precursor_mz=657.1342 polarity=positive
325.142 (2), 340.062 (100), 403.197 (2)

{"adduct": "[2M+Na]+", "formula": "C16H15NO4S", "fragments": "340.062 C16H15NNaO4S+", "instrument": "Bruker timsTOF Pro 2", "collision_energy": "20 eV", "ccs": "247.7"}
